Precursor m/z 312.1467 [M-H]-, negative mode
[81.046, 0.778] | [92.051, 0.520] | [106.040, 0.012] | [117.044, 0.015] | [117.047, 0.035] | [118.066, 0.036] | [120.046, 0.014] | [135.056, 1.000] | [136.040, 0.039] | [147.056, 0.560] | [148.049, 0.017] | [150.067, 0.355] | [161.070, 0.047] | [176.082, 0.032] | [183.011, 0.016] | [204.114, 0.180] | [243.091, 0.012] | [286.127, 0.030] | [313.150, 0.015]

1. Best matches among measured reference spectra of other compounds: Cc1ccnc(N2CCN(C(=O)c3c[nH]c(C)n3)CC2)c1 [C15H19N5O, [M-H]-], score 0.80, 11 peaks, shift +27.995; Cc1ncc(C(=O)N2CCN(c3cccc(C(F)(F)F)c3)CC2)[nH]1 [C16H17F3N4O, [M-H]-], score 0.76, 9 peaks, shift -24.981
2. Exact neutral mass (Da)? 313.1539
3. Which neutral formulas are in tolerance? C16H19N5O2 (+0.3 ppm), C10H24ClN5O4 (+7.3 ppm), C14H18F3N5 (+8.1 ppm); 25 CHNOPSFCl formulas within 10 ppm
4. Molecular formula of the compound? C16H19N5O2
5. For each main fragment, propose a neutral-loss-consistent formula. 147.056 C8H7N2O-, 135.056 C7H7N2O-, 81.046 C4H5N2-
6. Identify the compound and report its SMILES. C(N)(=O)c1ccc(N2CCN(C(=O)c3c[nH]c(C)n3)CC2)cc1
7. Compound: 4-[4-(2-methyl-1H-imidazole-4-carbonyl)piperazin-1-yl]benzamide
8. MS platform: Bruker timsTOF Pro 2
9. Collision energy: 40 eV
10. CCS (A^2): 184.5
